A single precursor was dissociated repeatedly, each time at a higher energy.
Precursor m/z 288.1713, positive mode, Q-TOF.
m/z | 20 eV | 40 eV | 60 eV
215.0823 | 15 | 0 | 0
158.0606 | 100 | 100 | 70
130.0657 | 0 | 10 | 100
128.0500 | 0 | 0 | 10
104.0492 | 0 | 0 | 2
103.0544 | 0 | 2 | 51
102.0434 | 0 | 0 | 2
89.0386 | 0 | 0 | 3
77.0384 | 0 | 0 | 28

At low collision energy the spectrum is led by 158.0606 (C10H8NO+); at high energy, 130.0657 (C9H8N+) takes over.
What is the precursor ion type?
[M+H]+
What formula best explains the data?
C16H21N3O2
Which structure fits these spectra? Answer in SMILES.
Cc1[nH]c2ccccc2c1C(=O)NCC(=O)NC(C)(C)C
